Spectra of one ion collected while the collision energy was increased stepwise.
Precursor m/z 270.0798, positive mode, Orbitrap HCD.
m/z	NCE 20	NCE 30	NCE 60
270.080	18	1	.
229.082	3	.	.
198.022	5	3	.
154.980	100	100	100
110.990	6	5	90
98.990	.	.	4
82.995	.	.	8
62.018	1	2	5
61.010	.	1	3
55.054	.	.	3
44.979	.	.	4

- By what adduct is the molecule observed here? [M+H]+
- What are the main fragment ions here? 154.980 C6H3O3S+, 110.990 C5H3OS+
- MolecularFormula: C12H15NO4S
- SMILES: CCC1COCCN1C(=O)c1ccc(C(=O)O)s1
